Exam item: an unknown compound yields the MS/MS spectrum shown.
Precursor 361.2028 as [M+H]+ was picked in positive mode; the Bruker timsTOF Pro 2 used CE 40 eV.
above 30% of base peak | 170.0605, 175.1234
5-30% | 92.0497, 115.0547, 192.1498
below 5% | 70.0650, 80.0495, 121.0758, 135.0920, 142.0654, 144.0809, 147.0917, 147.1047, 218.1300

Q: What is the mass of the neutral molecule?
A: 360.1950
Q: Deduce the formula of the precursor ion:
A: C22H25N4O+
Q: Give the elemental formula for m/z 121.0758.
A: C7H9N2+
Q: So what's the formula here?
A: C22H24N4O
Q: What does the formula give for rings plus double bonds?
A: 13
Q: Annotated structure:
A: C1(NC(=O)c2ccc(-c3ccccc3)[nH]2)CCN(Cc2ccncc2)CC1
